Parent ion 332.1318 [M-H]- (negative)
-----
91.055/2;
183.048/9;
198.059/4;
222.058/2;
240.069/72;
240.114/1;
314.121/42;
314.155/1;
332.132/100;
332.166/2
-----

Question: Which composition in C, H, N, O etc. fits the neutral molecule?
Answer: C18H23NO3S
Question: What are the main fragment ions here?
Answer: 314.121 C18H20NO2S-; 240.069 C11H14NO3S-; 198.059 C9H12NO2S-; 183.048 C9H11O2S-
Question: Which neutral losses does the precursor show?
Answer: H2O (water) to 314.121, C7H8 (toluene) to 240.069
Question: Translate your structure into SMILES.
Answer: OC(CNS(=O)(=O)c1cc(C)c(C)cc1C)Cc1ccccc1
Question: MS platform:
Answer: Orbitrap ID-X
Question: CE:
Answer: NCE 20%
